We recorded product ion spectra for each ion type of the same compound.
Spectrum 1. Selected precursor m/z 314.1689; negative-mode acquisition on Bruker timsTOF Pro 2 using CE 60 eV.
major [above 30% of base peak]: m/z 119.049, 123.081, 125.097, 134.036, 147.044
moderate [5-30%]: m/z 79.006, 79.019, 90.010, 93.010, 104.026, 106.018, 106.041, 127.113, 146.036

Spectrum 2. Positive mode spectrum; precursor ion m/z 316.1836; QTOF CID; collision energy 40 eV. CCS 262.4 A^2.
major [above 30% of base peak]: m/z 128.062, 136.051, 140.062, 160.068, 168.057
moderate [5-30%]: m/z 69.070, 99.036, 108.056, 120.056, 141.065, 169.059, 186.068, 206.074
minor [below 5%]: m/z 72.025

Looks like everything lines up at 315.1762 from 314.1689 as [M-H]-; 315.1763 from 316.1836 as [M+H]+ neutral.
FORMULA	C15H23F2N3O2
FRAGMENTS	from the [M+H]+ precursor, 168.057 C7H7FN3O+, 160.068 C6H8F2N3+, 140.062 C6H7FN3+, 136.051 C6H6N3O+, 128.062 C5H7FN3+
SMILES	C1CCC(OCC(=O)Nc2c(C(F)F)n[nH]c2C)C(CC)C1
